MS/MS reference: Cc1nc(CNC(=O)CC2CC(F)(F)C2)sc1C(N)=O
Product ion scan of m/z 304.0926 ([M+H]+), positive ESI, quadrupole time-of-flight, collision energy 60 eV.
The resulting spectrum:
**high, > 30 %** 72.0044; 77.0211 [C3H3F2+]; 83.0617; 85.0461 [C5H6F+]; 110.0073; 112.0227; 127.0335; 155.0286
**mid, 5–30 %** 68.9805; 70.9965; 85.0120; 86.0069; 87.0149; 91.0367 [C4H5F2+]; 100.0223; 111.0563; 114.0017; 115.0100; 126.0022; 143.0280
